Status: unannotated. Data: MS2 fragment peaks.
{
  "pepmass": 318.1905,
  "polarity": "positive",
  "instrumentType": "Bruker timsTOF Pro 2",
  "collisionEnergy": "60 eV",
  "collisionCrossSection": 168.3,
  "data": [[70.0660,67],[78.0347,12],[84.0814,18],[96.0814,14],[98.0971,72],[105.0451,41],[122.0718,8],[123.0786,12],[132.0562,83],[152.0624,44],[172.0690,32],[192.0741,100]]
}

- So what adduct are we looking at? [M+H]+
- Mass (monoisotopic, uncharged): 317.1827
- Parent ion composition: C14H23F3N5+
- Formula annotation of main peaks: 192.0741 C7H9F3N3+; 132.0562 C7H6N3+; 98.0971 C6H12N+
- Composition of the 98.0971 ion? C6H12N+
- Which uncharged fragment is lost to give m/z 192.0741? C7H14N2
- Can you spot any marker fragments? 84.0814 = tetrahydropyridinium (piperidine type)
- Formula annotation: C14H22F3N5
- How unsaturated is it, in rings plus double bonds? 5
- Substructures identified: secondary amine, tertiary amine, piperidine, trifluoromethyl
- Canonical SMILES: CN1CCC(NCc2nnc3n2CCCC3C(F)(F)F)CC1
- Identify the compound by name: 1-methyl-N-{[8-(trifluoromethyl)-5H,6H,7H,8H-[1,2,4]triazolo[4,3-a]pyridin-3-yl]methyl}piperidin-4-amine
